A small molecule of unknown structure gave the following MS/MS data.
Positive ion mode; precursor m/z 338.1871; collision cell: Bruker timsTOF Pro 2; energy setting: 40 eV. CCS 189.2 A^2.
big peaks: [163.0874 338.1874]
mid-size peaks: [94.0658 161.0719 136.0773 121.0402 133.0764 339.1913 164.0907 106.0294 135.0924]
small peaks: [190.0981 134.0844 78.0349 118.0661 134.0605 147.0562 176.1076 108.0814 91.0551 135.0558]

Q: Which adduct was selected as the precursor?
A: [M+H]+
Q: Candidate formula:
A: C20H23N3O2
Q: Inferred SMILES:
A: CC1CN(C(=O)c2ccc(NC3CC3)nc2)CC(c2ccccc2)O1
